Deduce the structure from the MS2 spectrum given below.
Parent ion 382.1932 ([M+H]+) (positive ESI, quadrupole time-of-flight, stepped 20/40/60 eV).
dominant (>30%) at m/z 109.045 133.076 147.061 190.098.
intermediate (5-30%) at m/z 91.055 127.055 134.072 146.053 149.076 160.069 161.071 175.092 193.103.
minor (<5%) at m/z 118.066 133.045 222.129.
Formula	C22H24FN3O2
Smiles	Cc1ccc(-c2noc(CNC3(Cc4ccc(F)cc4)CCOCC3)n2)cc1
Name	4-[(4-fluorophenyl)methyl]-N-{[3-(4-methylphenyl)-1,2,4-oxadiazol-5-yl]methyl}oxan-4-amine
